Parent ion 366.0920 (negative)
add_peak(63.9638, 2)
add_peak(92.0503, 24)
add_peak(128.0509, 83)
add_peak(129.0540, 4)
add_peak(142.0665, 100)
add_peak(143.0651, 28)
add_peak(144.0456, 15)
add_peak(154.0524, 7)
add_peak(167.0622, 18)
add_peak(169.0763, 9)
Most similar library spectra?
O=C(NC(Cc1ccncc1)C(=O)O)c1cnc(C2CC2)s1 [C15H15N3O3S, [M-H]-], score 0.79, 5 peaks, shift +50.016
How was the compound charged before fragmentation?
[M-H]-
Which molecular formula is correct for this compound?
C19H17N3O3S
Fragment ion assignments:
142.0665 C10H8N-, 128.0509 C9H6N-, 92.0503 C6H6N-
Report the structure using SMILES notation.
O=C1C(NS(=O)(=O)c2cccc3cnccc23)CCN1c1ccccc1
Which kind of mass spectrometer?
Bruker timsTOF Pro 2
Which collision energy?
60 eV
Collision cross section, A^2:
183.9
